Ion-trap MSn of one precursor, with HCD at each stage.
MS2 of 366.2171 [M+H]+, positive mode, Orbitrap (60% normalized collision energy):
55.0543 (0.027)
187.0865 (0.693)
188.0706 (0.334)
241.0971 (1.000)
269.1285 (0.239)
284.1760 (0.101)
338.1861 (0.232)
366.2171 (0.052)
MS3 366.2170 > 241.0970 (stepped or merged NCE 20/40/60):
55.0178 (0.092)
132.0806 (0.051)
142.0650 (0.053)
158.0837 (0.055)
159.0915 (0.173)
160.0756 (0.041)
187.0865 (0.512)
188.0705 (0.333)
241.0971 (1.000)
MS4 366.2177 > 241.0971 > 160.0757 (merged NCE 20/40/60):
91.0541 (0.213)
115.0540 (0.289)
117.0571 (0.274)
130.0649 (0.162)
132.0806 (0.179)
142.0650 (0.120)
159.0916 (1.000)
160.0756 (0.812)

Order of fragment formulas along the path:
C22H28N3O2+ -(C8H15N)-> C14H13N2O2+
Formula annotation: C22H27N3O2
Propose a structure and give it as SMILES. Cc1ccc2c(C(=O)N3CCCCCC3)cc(NC(=O)C3CCC3)cc2n1
Annotated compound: N-[5-(AZEPANE-1-CARBONYL)-2-METHYLQUINOLIN-7-YL]CYCLOBUTANECARBOXAMIDE
